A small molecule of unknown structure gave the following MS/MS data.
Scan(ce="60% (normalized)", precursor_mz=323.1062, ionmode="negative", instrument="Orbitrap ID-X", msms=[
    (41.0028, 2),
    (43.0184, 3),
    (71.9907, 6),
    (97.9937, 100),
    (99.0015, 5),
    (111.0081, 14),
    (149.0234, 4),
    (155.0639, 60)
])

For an [M-H]- ion, the uncharged species has mass 323.1062 + 1.0073 = 324.1135 Da.
5 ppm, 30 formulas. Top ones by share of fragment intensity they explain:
C10H21ClN6O2S -0.1 ppm, 100%
C9H21N6O3PS +0.4 ppm, 100%
C13H22F2N2OS2 -2.1 ppm, 100%
C15H20N2O4S -2.8 ppm, 100%
Candidate C15H20N2O4S preferred (-2.8 ppm, RDBE 7); candidates such as C10H21ClN6O2S achieve the same coverage only with more heteroatom kinds.
Can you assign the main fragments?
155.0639 C7H11N2S-, loss of C8H8O4
149.0234 C8H5O3-, loss of C7H14N2OS
111.0081 C5H3O3-, loss of C10H16N2OS
99.0015 C3H3N2S-, loss of C12H16O4
97.9937 C3H2N2S-, loss of C12H17O4
Annotated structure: 3-[(4-tert-butyl-1,3-thiazol-2-yl)carbamoyl]-7-oxabicyclo[2.2.1]heptane-2-carboxylic acid (C15H20N2O4S), CC(C)(C)c1csc(NC(=O)C2C3CCC(O3)C2C(=O)O)n1
